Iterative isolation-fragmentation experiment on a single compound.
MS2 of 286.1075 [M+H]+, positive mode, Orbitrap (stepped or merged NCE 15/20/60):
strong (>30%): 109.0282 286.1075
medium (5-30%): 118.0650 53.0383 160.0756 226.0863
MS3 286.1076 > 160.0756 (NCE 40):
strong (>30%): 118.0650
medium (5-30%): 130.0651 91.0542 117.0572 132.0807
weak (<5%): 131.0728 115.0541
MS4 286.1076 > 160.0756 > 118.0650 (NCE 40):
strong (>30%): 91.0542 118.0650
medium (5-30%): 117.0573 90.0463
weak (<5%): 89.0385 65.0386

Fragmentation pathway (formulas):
C16H16NO4+ -(C6H6O3)-> C10H10NO+ -(C2H2O)-> C8H8N+
formula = C16H15NO4
smiles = Cc1ccc(C(=O)N2CC(CC(=O)O)c3ccccc32)o1
name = 2-[1-(5-methylfuran-2-carbonyl)-2,3-dihydro-1H-indol-3-yl]acetic acid
